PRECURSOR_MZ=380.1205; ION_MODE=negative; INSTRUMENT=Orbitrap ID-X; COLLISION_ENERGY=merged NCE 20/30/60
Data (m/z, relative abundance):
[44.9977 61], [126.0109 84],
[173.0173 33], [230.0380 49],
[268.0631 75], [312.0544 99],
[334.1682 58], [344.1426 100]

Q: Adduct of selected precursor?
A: [M+Cl]-
Q: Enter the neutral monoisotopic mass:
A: 345.1511
Q: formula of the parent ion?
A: C18H23ClN3O2S-
Q: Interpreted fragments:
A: 344.1426 C18H22N3O2S-; 173.0173 C9H5N2S-
Q: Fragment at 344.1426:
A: C18H22N3O2S-
Q: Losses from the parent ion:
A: ClH (hydrogen chloride) to 344.1426
Q: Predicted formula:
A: C18H23N3O2S
Q: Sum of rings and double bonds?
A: 9
Q: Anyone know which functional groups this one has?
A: ketone, benzene ring, thiazole
Q: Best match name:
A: (Chimeric precursor selection)
Q: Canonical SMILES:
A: CCCCOCCCN1CC(=O)C(c2nc3ccccc3s2)=C1N
